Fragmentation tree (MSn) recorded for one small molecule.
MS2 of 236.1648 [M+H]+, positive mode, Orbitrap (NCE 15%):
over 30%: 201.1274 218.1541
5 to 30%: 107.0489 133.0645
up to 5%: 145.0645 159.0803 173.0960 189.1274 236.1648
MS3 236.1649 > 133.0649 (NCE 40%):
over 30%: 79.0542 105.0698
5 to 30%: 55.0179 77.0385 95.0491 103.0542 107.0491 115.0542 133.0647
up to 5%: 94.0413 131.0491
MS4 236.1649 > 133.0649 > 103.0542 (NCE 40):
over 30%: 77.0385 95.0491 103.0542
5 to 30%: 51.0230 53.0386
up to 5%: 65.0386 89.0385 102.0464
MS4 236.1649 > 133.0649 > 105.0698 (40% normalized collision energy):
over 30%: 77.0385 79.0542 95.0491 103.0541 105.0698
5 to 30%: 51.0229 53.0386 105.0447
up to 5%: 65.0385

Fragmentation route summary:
C14H22NO2+ -(C5H13NO)-> C9H9O+ -(CH2O)-> C8H7+
C14H22NO2+ -(C5H13NO)-> C9H9O+ -(CO)-> C8H9+
- MolecularFormula: C14H21NO2
- Inferred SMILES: NCC(c1ccc(O)cc1)C1(O)CCCCC1
